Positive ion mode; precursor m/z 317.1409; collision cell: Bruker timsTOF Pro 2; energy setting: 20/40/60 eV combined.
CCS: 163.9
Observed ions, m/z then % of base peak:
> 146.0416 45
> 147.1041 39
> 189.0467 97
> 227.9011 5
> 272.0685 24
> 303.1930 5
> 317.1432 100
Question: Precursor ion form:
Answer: [M+H]+
Question: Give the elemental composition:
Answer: C16H17FN4O2
Question: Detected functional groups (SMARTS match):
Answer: amide; benzene ring; piperidine; imidazole; aryl fluoride
Question: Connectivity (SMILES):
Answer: c1(-n2cncc2C(=O)N2CCCC(C(N)=O)C2)ccc(F)cc1
Question: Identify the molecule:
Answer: 1-[1-(4-fluorophenyl)-1H-imidazole-5-carbonyl]piperidine-3-carboxamide
